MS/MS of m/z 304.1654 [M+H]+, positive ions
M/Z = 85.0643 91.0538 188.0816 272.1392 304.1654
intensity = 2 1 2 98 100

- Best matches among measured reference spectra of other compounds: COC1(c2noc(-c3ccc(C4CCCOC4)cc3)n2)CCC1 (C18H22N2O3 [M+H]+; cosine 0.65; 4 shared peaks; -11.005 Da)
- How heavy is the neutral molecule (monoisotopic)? 303.1583
- Identify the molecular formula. C16H21N3O3
- Detected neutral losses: CH4O (methanol) to 272.1392
- Write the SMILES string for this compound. COCc1nc2ccccc2n1CC(=O)NCC1CCCO1
- Instrument: Orbitrap ID-X
- CE: NCE 20
